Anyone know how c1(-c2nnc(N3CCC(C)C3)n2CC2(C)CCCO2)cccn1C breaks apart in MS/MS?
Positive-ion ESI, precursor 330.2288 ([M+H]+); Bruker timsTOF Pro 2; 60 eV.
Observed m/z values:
strong (>30%): 122.0718 176.0935 [C8H10N5+]
medium (5-30%): 80.0504 [C5H6N+] 81.0582 [C5H7N+] 95.0606 105.0451 106.0530 107.0606 147.0669 [C7H7N4+] 164.0937 230.1407 [C12H16N5+] 232.1560 [C12H18N5+]
